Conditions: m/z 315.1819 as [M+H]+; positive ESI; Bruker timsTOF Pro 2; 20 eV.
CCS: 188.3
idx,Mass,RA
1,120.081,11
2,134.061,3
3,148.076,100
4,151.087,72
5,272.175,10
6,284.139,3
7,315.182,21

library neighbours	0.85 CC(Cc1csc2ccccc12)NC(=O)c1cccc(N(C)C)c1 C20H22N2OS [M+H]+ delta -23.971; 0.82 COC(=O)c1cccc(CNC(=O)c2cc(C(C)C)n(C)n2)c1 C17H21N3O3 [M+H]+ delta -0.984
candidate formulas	C17H22N4O2 (+1.1 ppm), C13H27FO7 (+1.7 ppm), C9H26N6O4S (+3.2 ppm), C10H27FN6S2 (+7.5 ppm), C17H27FO2S (+9.7 ppm); 29 CHNOPSFCl formulas within 10 ppm
formula	C17H22N4O2
fragments	284.139 C16H18N3O2+, 151.087 C8H11N2O+, 148.076 C9H10NO+, 120.081 C8H10N+
smiles	c1(C(=O)NCc2ccc(C(=O)NC)cc2)cc(C(C)C)n(C)n1
name	1-methyl-N-{[4-(methylcarbamoyl)phenyl]methyl}-5-(propan-2-yl)-1H-pyrazole-3-carboxamide
